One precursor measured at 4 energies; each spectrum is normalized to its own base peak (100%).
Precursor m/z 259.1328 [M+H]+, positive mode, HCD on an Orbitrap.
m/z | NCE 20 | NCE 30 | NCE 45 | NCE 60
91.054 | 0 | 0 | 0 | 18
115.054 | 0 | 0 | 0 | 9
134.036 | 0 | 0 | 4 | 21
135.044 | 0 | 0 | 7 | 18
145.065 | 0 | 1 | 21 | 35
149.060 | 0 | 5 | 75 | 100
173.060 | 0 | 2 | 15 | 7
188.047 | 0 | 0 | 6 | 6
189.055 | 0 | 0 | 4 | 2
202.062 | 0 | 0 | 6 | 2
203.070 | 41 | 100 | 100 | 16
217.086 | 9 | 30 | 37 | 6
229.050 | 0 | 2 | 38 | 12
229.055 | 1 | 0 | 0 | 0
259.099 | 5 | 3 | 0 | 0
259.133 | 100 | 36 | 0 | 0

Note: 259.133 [C16H19O3+] is the top peak at low CE, replaced by 149.060 [C9H9O2+] once the energy is high.
Q: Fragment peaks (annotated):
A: 217.086 C13H13O3+; 173.060 C11H9O2+; 149.060 C9H9O2+; 145.065 C10H9O+
Q: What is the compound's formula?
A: C16H18O3
Q: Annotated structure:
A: C=CC(C)(C)c1c(OC)oc2cccc(C)c2c1=O
